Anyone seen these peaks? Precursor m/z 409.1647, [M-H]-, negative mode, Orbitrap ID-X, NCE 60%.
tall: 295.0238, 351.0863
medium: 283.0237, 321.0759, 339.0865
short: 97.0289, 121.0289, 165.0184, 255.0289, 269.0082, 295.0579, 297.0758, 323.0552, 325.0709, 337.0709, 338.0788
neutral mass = 410.1729
formula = C24H26O6
class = Organoheterocyclic compounds > Benzopyrans
np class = Shikimates and Phenylpropanoids / Xanthones / Plant xanthones
groups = phenol, methoxy, benzene ring, prenyl
smiles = COc1c(O)cc2oc3cc(O)c4c(c3c(=O)c2c1CC=C(C)C)OC(C)(C)CC4
name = 1-Isomangostin
main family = Clusiaceae
